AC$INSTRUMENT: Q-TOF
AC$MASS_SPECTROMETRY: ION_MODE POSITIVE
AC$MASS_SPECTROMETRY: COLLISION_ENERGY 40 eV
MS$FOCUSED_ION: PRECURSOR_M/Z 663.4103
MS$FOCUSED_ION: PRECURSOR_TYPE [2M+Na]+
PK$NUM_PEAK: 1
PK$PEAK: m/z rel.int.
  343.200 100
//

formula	C18H28N2O3
